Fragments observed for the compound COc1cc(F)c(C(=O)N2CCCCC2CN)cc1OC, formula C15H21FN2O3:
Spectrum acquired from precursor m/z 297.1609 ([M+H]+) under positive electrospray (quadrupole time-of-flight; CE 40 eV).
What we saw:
mass=98.0969;height=4, mass=112.0326;height=3, mass=139.0197;height=2, mass=140.0273;height=7, mass=155.0513;height=6, mass=183.0458;height=100, mass=264.1038;height=4, mass=265.1100;height=2, mass=280.1356;height=8
